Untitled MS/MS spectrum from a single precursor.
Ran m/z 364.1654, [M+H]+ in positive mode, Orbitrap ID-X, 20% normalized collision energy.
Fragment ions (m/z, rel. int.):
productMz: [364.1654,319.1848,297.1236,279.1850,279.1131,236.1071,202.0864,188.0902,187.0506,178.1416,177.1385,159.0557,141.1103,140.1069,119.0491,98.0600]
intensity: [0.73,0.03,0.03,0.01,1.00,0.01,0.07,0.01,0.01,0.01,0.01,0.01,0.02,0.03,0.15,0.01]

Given [M+H]+, one obtains M = 364.1654 - 1.0073 = 363.1581 Da.
There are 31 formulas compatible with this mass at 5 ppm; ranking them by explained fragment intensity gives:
C21H21N3O3 -0.5 ppm, 95%
C11H19F2N9O3 +0.6 ppm, 95%
C15H22N7O2P +2.4 ppm, 95%
Candidate C21H21N3O3 preferred (-0.5 ppm, RDBE 13); candidates such as C11H19F2N9O3 achieve the same coverage only with more heteroatom kinds.
Annotated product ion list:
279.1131 C17H15N2O2+, loss of C4H7NO
202.0864 C12H12NO2+, loss of C9H10N2O
119.0491 C8H7O+, loss of C13H15N3O2
Our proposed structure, c1cc(CN2CCCC2=O)ccc1C(=O)Nc1ccc2c(c1)C(=O)NCC2, matches the formula C21H21N3O3.
Positional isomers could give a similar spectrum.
